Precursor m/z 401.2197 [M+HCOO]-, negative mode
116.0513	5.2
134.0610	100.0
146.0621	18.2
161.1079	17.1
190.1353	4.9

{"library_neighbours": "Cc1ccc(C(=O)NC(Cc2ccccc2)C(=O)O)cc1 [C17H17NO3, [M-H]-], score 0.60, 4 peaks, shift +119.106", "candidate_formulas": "C20H28N4O2 (+0.8 ppm), C16H33FO7 (+1.3 ppm), C12H32N6O4S (+2.6 ppm), C17H34F2O3S (+5.1 ppm), C17H32N4O2S (-8.7 ppm); 33 CHNOPSFCl formulas within 10 ppm", "formula": "C20H28N4O2", "fragments": "190.1353 C11H16N3-; 161.1079 C10H13N2-; 146.0621 C9H8NO-; 134.0610 C8H8NO-; 116.0513 C8H6N-", "smiles": "CCn1nccc1C1OCCCC1CNCCc1cccc(C(N)=O)c1", "instrument": "Bruker timsTOF Pro 2", "collision_energy": "40 eV", "ccs": "197.9"}
